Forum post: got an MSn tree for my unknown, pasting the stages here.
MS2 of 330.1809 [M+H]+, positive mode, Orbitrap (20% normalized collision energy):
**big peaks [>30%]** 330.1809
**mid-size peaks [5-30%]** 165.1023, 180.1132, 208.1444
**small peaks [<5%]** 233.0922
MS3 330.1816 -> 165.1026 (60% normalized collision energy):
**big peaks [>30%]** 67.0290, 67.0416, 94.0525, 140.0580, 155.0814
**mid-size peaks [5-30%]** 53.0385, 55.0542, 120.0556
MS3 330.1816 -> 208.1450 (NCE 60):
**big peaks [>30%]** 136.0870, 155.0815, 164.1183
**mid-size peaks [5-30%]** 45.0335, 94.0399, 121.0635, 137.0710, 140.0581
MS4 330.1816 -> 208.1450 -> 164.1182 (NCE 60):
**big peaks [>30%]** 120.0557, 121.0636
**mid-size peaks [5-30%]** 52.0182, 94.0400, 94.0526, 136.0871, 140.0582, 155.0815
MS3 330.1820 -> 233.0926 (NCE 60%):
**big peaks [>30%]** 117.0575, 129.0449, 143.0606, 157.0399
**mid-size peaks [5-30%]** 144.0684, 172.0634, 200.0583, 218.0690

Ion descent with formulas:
C18H24N3O3+ -(C9H11NO2)-> C9H13N2O+
C18H24N3O3+ -(C7H6O2)-> C11H18N3O+ -(C2H4O)-> C9H14N3+
Question: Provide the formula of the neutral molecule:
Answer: C18H23N3O3
Question: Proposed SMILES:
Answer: CCn1nc(C(C)C)cc1C(=O)N1CCOc2cc(O)ccc2C1
